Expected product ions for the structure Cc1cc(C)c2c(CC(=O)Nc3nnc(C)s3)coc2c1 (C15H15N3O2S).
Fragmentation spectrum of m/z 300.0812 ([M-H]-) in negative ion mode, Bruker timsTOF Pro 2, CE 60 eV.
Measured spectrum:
72.986 , 100; 80.025 , 73; 114.014 , 180 C3H4N3S-; 129.071 , 360 C10H9-; 142.042 , 38; 143.053 , 47; 145.067 , 39 C10H9O-; 155.051 , 32 C11H7O-; 156.056 , 34; 156.060 , 92; 157.066 , 1000 C11H9O-; 159.074 , 47; 159.082 , 59 C11H11O-; 169.039 , 37; 185.060 , 518 C12H9O2-; 200.089 , 37
Collision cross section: 175.3
